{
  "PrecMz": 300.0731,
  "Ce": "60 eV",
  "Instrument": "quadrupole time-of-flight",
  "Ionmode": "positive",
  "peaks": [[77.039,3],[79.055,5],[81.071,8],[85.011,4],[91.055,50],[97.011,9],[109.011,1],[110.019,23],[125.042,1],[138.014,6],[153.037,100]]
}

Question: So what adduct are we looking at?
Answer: [M+H]+
Question: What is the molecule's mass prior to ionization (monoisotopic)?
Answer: 299.0650
Question: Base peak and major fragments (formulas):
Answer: 153.037 C8H9OS+, 138.014 C7H6OS+, 110.019 C6H6S+, 97.011 C5H5S+, 85.011 C4H5S+
Question: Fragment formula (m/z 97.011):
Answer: C5H5S+
Question: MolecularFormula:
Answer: C13H17NO3S2
Question: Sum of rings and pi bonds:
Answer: 6
Question: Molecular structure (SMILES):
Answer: CCc1cc(C(=O)NC2(C(=O)O)CCSC2)sc1C
